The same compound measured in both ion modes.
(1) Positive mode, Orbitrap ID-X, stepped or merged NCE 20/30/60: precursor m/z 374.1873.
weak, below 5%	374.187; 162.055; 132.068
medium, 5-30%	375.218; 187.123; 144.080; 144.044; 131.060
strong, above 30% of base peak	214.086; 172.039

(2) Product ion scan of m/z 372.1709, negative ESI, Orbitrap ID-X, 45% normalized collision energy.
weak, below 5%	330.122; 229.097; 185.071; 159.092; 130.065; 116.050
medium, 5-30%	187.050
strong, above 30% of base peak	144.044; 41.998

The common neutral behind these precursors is 373.1800 from 374.1873 as [M+H]+; 373.1782 from 372.1709 as [M-H]-.
- Give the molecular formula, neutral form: C23H23N3O2
- Annotated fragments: from the [M+H]+ precursor, 214.086 C13H12NO2+; 187.123 C12H15N2+; 172.039 C10H6NO2+; 144.080 C10H10N+; 144.044 C9H6NO+
- In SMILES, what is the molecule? CC(C)n1cc(C(=O)NCCc2c[nH]c3ccccc23)c2ccccc2c1=O
